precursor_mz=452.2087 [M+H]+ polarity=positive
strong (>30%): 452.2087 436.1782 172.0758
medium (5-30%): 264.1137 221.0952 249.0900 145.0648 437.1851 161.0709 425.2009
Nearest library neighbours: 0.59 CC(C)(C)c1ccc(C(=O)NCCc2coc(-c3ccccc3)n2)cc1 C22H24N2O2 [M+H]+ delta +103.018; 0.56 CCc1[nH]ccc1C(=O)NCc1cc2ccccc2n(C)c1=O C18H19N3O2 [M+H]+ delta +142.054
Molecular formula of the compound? C27H25N5O2
Putative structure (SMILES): COc1ccc2c(Nc3cc(NC(=O)c4cccc(C(C)(C)C#N)c4)ccc3C)ncnc2c1
Instrument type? Orbitrap ID-X
Energy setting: stepped or merged NCE 20/60
